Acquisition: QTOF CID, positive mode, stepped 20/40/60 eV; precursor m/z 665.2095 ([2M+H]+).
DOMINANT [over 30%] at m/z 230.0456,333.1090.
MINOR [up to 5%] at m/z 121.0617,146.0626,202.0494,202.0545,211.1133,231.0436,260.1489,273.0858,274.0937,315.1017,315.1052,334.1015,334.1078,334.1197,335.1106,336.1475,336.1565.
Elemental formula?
C16H16N2O6
Best-matching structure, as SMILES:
CN(CCC(=O)O)C(=O)c1ncoc1-c1ccc2c(c1)OCCO2
